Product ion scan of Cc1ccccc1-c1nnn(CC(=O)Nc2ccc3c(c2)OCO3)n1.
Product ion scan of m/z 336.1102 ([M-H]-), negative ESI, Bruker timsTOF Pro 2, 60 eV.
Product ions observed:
+++ [over 30%]: 131.0613, 116.0501
++ [5 to 30%]: 103.0554, 159.0679, 180.0829, 134.0243, 77.0392, 107.0368
CCS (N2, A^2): 185.7
